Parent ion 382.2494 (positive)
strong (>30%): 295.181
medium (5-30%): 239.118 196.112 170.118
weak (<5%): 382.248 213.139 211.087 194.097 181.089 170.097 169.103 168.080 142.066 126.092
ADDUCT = [M+H]+
NEUTRAL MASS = 381.2416
FORMULA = C23H31N3O2
NEUTRAL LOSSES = C4H9NO (morpholine) to 295.181
SMILES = O=C(CCCCN1CCOCC1)N1CCC(c2cccc3cnccc23)CC1
INSTRUMENT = Bruker timsTOF Pro 2
COLLISION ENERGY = 40 eV
CCS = 203.2
